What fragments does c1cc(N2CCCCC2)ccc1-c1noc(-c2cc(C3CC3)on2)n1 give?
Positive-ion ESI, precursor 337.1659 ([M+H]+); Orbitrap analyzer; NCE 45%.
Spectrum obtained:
69.0698:12.8
131.0604:16.4
147.0553:14.4
154.0498:22.7
187.1231:12.2
203.1180:7.8
281.1036:100.0
337.1660:30.1
